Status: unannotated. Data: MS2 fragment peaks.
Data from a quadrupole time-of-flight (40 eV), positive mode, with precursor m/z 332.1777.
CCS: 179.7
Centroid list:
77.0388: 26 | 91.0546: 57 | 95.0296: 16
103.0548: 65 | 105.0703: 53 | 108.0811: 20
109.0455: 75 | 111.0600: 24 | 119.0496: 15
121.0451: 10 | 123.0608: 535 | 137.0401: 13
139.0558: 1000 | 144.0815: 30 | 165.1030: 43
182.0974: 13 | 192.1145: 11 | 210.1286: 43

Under [M+H]+, neutral M equals 332.1777 - 1.0073 = 331.1704 Da.
formula_candidates=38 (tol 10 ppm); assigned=C18H22FN3O2; error=+2.5 ppm; rdbe=9
What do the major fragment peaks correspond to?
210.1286 C12H17FNO+, loss of C6H6N2O
139.0558 C8H8FO+, loss of C10H15N3O
123.0608 C8H8F+, loss of C10H15N3O2
109.0455 C7H6F+, loss of C11H17N3O2; fluorobenzyl
105.0703 C8H9+, loss of C10H14FN3O2
103.0548 C8H7+, loss of C10H16FN3O2
91.0546 C7H7+, loss of C11H16FN3O2; benzyl/tropylium
Bond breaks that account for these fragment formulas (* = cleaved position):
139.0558 *Cc1cc(CO)ccc1F
123.0608 *Cc1ccc(F)c(C*)c1
Verdict: C12CCCC1(c1nnc(C)o1)CN(Cc1cc(CO)ccc1F)C2 (formula C18H22FN3O2).
